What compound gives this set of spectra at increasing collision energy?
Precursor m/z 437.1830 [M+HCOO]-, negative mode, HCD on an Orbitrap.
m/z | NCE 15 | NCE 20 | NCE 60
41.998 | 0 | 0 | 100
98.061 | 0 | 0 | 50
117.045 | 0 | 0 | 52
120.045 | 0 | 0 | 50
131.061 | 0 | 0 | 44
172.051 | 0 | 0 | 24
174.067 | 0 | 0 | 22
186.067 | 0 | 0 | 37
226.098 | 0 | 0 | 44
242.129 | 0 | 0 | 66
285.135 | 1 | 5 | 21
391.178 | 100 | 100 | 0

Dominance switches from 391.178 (C22H23N4O3-) to 41.998 (CNO-) across the collision energy range.
Annotate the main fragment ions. 391.178 C22H23N4O3-; 285.135 C15H17N4O2-; 226.098 C13H12N3O-; 186.067 C10H8N3O-; 174.067 C9H8N3O-; 172.051 C9H6N3O-; 120.045 C7H6NO-; 117.045 C7H5N2-
Formula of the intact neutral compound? C22H24N4O3
Output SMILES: COc1ccccc1CNC(=O)C1CCCN(C(=O)c2ccc3[nH]ncc3c2)C1
